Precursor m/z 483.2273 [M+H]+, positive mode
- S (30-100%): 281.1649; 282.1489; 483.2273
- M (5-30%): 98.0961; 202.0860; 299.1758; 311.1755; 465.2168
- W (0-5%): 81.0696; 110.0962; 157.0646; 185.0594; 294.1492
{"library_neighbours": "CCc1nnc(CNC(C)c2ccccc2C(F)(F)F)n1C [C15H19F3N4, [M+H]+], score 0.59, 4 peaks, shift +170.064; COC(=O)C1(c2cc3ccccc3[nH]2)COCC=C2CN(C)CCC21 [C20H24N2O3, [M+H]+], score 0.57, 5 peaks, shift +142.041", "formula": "C30H30N2O4", "neutral_losses": "H2O (water) to 465.2168", "name": "2-(2-naphthyloxy)-N-(2-{[(2-naphthyloxy)acetyl]amino}cyclohexyl)acetamide", "smiles": "O=C(COc1ccc2ccccc2c1)NC1CCCCC1NC(=O)COc1ccc2ccccc2c1", "instrument": "Orbitrap ID-X", "collision_energy": "20% (normalized)"}
